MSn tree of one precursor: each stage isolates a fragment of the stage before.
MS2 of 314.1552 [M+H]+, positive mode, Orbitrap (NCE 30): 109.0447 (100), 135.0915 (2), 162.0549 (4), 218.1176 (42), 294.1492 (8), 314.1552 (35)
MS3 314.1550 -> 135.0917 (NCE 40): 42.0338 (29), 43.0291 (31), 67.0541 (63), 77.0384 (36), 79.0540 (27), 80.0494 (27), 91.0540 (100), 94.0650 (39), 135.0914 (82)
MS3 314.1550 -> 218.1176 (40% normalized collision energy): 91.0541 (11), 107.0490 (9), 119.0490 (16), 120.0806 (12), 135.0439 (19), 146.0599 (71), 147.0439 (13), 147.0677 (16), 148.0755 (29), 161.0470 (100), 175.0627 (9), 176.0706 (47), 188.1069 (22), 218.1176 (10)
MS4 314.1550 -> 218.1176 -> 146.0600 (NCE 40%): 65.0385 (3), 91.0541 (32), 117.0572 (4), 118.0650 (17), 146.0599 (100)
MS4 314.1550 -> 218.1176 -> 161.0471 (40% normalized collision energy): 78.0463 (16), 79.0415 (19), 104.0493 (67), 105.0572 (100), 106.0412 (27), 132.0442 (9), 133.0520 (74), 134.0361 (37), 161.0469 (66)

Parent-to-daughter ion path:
C19H21FNO2+ -(C6H5F)-> C13H16NO2+ -(C4H8O)-> C9H8NO+
C19H21FNO2+ -(C6H5F)-> C13H16NO2+ -(C4H9)-> C9H7NO2+
Formula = C19H20FNO2
Smiles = CCCOc1cccc2c1CCN(Cc1ccc(F)cc1)C2=O
